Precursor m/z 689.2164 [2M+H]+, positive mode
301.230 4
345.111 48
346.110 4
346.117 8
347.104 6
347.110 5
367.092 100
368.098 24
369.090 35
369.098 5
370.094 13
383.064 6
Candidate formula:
C17H17ClN4O2
Instrument:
Bruker timsTOF Pro 2
Energy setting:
20 eV
CCS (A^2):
242.4
